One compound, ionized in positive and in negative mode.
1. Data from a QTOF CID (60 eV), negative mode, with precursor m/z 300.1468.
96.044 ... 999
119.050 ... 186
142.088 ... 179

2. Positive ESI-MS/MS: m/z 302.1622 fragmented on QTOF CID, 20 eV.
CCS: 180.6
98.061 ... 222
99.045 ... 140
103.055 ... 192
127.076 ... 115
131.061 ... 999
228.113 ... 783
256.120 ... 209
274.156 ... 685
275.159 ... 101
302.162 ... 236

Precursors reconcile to 301.1541 from 300.1468 as [M-H]-, 301.1549 from 302.1622 as [M+H]+.
MolecularFormula: C15H19N5O2
Fragmentation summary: from the [M-H]- precursor, 142.088 C7H12NO2-, 119.050 C8H7O-, 96.044 C5H6NO-
Compound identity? 3-ethoxy-N-{[4-(1H-1,2,3,4-tetrazol-5-yl)phenyl]methyl}cyclobutane-1-carboxamide
Elucidated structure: CCOC1CC(C(=O)NCc2ccc(-c3nnn[nH]3)cc2)C1
